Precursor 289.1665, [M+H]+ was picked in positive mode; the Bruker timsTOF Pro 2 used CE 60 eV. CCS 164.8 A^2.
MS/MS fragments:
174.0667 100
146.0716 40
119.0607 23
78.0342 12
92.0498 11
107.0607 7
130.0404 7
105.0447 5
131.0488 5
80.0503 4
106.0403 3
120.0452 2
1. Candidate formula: C15H20N4O2
2. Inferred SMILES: CCC1CN(C(=O)c2cnn3c(C)cc(C)nc23)CCO1
